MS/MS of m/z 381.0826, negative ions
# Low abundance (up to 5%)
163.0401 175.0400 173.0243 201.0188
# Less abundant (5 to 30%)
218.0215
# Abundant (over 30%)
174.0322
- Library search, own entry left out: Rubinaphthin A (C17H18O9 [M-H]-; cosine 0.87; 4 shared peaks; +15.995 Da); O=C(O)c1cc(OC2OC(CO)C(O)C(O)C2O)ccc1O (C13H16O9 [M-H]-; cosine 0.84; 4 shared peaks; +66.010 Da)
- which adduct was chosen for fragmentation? [M-H]-
- Formula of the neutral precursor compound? C17H18O10
- Rings/DBs: 9
- Any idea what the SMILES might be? O=C(O)c1cc(O)c2cccc(O)c2c1OC1OC(CO)C(O)C(O)C1O
- Instrument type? Orbitrap ID-X
- Which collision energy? 60% (normalized)
